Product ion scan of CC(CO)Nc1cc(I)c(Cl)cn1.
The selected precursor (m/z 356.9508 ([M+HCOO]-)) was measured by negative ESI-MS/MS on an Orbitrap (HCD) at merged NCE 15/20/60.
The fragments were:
44.9976   100
126.9040   72
310.9440   56
